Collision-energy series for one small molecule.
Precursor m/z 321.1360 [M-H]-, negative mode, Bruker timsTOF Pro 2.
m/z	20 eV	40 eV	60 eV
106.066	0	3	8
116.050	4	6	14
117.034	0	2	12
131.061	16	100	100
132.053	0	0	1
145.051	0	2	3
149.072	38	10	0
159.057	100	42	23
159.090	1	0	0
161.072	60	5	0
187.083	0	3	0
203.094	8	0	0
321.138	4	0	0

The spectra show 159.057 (C9H7N2O-) as the strongest signal at low energy, with 131.061 (C8H7N2-) taking its place at high energy.
Q: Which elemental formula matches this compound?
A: C18H18N4O2
Q: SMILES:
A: Cc1cccc(NCc2nnc(Cc3ccccc3)o2)c1C(N)=O
